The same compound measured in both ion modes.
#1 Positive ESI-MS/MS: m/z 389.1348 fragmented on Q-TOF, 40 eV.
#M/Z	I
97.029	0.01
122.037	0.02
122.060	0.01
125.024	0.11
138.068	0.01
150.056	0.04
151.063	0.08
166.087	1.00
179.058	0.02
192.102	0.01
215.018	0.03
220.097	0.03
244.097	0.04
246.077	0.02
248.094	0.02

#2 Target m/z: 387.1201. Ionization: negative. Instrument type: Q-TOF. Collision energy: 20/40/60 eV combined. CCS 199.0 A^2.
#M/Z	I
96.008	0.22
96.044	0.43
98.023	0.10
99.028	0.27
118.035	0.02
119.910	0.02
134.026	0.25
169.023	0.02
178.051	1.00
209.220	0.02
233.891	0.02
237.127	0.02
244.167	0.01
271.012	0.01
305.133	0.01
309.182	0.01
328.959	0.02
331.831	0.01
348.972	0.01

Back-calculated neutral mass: 388.1275 from 389.1348 as [M+H]+; 388.1274 from 387.1201 as [M-H]-.
MolecularFormula: C19H20N2O7
Note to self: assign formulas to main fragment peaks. from the [M+H]+ precursor, 220.097 C12H14NO3+; 166.087 C9H12NO2+; 151.063 C8H9NO2+; 150.056 C8H8NO2+; 125.024 C6H5O3+
SMILES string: COc1ccc(N2CC(C(=O)NCc3ccc(C(=O)O)o3)CC2=O)cc1OC
